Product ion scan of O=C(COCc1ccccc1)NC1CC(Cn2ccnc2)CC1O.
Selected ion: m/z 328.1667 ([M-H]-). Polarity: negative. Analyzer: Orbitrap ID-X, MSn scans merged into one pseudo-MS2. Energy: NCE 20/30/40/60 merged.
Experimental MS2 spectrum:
Peak, m/z, 相対強度, 帰属
1, 67.030, 1.00, C3H3N2-
2, 236.104, 0.82, C11H14N3O3-
3, 328.166, 0.59, C18H22N3O3-
4, 168.066, 0.24, C8H10NO3-
5, 110.061, 0.15, C6H8NO-
6, 58.029, 0.07, C2H4NO-
7, 91.055, 0.07, C7H7-
8, 222.124, 0.06, C11H16N3O2-
9, 41.998, 0.06, CNO-
10, 74.025, 0.05, C2H4NO2-
11, 138.056, 0.05, C7H8NO2-
12, 72.009, 0.04, C2H2NO2-
13, 208.109, 0.04, C10H14N3O2-
14, 310.155, 0.03, C18H20N3O2-
15, 178.099, 0.03, C9H12N3O-
16, 95.050, 0.03, C6H7O-
